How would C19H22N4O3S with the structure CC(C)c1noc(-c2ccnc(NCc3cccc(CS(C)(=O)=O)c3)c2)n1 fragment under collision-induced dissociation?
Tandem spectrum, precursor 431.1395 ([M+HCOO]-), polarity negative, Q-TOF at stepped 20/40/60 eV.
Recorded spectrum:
78.985 5; 202.086 7; 262.086 18; 263.093 23; 279.088 4; 305.140 7; 342.079 12; 385.134 100
Ion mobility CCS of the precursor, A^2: 220.1
